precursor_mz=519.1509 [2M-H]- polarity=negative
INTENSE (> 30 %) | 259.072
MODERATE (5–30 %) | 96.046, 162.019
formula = C13H12N2O4
precursor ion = C26H23N4O8-
rdbe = 9
groups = carboxylic acid, amide, benzene ring
smiles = Cc1cc(CC(=O)Nc2cccc(C(=O)O)c2)no1
instrument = Bruker timsTOF Pro 2
collision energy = stepped 20/40/60 eV
ccs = 220.1
